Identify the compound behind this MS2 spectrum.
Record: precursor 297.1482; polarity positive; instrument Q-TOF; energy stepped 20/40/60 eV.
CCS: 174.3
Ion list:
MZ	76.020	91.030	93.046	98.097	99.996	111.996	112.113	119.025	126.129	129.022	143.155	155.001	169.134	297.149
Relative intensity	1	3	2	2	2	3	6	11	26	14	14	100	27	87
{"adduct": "[M+H]+", "formula": "C14H21ClN4O", "smiles": "CN1CCC(C)(CNC(=O)Nc2cncc(Cl)c2)CC1"}
